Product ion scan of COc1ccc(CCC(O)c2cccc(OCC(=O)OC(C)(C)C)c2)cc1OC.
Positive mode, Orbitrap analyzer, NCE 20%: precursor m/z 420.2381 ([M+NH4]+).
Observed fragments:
strong (>30%): 151.0748 177.0905
medium (5-30%): 46.0649 329.1378
weak (<5%): 91.0538 121.0643 191.0695 283.1326 311.1269
